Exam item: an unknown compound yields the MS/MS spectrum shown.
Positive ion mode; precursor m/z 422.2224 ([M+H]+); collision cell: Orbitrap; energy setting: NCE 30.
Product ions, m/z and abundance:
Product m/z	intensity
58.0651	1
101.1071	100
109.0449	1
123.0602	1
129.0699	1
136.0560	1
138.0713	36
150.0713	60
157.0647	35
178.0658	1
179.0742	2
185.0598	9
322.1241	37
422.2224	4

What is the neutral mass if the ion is [M+H]+? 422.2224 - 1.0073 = 421.2151 Da.
My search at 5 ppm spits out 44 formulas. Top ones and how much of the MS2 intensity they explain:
C20H31N5O3S +0.9 ppm, 86%
C20H29ClFN7 -1.4 ppm, 96%
C25H28FN3O2 -3.4 ppm, 100%
C16H30F2N7O2P -3.7 ppm, 88%
C17H30ClF2N7O -4.1 ppm, 87%
Top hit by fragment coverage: C25H28FN3O2 [-3.4 ppm, RDBE 13]
Annotated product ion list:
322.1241 C20H17FNO2+, loss of C5H12N2
185.0598 C12H9O2+, loss of C13H20FN3
157.0647 C11H9O+, loss of C14H20FN3O
150.0713 C9H9FN+, loss of C16H20N2O2
138.0713 C8H9FN+, loss of C17H20N2O2
101.1071 C5H13N2+, loss of C20H16FNO2
Proposed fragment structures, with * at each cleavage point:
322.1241 *C(CNC(=O)COc1ccc2ccccc2c1)c1ccc(F)cc1
185.0598 *C(=O)COc1ccc2ccccc2c1
157.0647 *COc1ccc2ccccc2c1
138.0713 *NCC(*)c1ccc(F)cc1
The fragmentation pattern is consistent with CN1CCN(C(CNC(=O)COc2ccc3ccccc3c2)c2ccc(F)cc2)CC1, formula C25H28FN3O2.
